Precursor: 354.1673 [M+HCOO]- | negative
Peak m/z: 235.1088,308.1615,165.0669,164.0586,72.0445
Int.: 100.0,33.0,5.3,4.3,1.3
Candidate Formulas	C15H23N3O4 (+0.8 ppm), C12H24FN3O5 (-2.9 ppm), C10H24ClN7O2 (+3.5 ppm), C13H22F3N3O2 (+8.7 ppm), C11H19N9O2 (+9.5 ppm); 20 CHNOPSFCl formulas within 10 ppm
Formula	C15H23N3O4
Fragments	308.1615 C15H22N3O4-; 235.1088 C12H15N2O3-; 165.0669 C8H9N2O2-
Smiles	CCCc1nc(C(=O)N2CCCC(O)(CC(=O)NC)C2)co1
Name	2-[3-hydroxy-1-(2-propyl-1,3-oxazole-4-carbonyl)piperidin-3-yl]-N-methylacetamide
Instrument	Bruker timsTOF Pro 2
Collision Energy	stepped 20/40/60 eV
Ccs	183.1
